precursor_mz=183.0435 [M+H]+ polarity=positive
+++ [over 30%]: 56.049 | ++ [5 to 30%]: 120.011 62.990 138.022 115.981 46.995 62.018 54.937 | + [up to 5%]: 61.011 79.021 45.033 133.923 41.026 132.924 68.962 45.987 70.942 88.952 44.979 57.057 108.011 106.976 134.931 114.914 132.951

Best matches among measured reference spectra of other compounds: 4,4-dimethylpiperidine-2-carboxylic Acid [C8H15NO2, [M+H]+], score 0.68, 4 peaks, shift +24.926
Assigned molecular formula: C4H10N2O4S
The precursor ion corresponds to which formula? C4H11N2O4S+
Chemotaxonomic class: Organosulfonic acids and derivatives
Give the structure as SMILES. NC(=O)CNCCS(=O)(=O)O
Instrument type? Orbitrap ID-X
Energy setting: NCE 60%
